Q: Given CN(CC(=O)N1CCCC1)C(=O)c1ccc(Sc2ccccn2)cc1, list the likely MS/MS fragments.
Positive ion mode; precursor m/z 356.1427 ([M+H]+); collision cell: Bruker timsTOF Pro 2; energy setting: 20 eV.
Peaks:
# Major (above 30% of base peak)
285.0697,214.0327
# Moderate (5-30%)
287.0679
# Minor (below 5%)
257.0747,216.0307
Collision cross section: 178.1
